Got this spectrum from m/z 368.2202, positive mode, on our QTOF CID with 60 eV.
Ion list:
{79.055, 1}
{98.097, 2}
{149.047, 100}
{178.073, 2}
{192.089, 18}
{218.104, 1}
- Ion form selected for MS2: [M+H]+
- What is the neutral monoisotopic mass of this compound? 367.2121
- What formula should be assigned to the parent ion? C19H26N7O+
- Suggest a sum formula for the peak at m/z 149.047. C6H5N4O+
- Loss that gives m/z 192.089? C11H16N2
- Which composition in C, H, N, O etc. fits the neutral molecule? C19H25N7O
- DBE: 11
- Which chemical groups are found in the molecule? tertiary amine, pyridine, pyrazole, pyrimidine
- Candidate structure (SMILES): CN(Cc1ccccn1)C1CCCN(c2nc3c(cnn3C)c(=O)[nH]2)CC1
